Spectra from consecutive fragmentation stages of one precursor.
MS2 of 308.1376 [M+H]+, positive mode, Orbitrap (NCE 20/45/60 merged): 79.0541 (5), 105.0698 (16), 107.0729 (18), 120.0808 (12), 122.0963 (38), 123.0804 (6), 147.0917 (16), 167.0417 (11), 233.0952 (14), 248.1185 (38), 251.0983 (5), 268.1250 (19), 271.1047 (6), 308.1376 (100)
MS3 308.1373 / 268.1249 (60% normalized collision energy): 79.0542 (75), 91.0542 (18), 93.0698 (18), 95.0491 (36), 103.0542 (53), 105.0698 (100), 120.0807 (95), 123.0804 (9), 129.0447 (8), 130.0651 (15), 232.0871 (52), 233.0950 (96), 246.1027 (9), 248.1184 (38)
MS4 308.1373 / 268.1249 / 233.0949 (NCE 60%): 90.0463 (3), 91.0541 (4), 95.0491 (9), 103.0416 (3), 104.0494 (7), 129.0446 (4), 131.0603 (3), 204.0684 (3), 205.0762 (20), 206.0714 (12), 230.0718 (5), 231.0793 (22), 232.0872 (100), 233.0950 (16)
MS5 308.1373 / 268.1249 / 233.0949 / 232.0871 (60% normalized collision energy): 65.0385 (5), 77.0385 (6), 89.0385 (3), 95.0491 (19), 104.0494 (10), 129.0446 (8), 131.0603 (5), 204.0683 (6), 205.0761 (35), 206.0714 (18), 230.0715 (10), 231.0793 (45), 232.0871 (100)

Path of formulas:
C16H17F3N3+, minus F2H2 gives C16H15FN3+, minus CH4F gives C15H11N3+, minus H gives C15H10N3+
- Give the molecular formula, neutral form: C16H16F3N3
- Canonical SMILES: Cc1cc(C)cc(NC(N)=Nc2ccccc2C(F)(F)F)c1
- What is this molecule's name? 1A-116
